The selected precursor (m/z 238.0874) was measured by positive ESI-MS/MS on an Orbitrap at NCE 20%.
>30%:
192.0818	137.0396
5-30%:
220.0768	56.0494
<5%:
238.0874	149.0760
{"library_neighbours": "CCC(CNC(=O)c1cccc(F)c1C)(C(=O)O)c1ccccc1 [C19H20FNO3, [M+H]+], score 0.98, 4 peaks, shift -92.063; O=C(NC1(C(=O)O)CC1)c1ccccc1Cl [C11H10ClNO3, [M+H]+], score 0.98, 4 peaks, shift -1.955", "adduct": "[M+H]+", "formula": "C12H12FNO3", "smiles": "Cc1ccc(F)c(C(=O)NC2(C(=O)O)CC2)c1"}
